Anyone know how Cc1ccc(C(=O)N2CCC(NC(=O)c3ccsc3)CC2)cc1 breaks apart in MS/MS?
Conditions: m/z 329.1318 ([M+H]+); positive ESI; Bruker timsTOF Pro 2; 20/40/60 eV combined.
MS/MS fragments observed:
over 30% | 91.055 [C7H7+] 119.050 [C8H7O+]
5 to 30% | 110.990 [C5H3OS+] 329.132 [C18H21N2O2S+]
up to 5% | 84.081 [C5H10N+] 193.080 [C10H13N2S+]
Collision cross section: 182.3
